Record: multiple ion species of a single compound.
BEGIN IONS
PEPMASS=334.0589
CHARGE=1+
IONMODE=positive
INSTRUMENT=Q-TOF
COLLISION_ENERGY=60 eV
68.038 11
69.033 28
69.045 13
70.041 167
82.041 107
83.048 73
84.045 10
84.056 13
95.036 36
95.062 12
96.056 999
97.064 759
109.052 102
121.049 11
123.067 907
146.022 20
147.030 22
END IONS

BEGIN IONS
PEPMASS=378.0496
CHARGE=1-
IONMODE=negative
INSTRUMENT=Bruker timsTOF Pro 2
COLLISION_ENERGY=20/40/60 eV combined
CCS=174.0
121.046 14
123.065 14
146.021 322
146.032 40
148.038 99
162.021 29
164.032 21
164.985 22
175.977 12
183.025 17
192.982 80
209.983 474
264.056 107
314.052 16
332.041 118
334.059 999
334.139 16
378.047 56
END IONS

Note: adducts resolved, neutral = 333.0516 from 334.0589 as [M+H]+; 333.0514 from 378.0496 as [M+HCOO]-.
FORMULA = C11H10F3N5O2S
FRAGMENTS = from the [M+HCOO]- precursor, 334.059 C11H11F3N5O2S-, 332.041 C11H9F3N5O2S-, 264.056 C10H10N5O2S-, 148.038 C6H5F3N-
SMILES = O=S(=O)(c1ccc(C(F)(F)F)nc1)N1CCn2cnnc2C1
NAME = 5-{5H,6H,7H,8H-[1,2,4]triazolo[4,3-a]pyrazine-7-sulfonyl}-2-(trifluoromethyl)pyridine
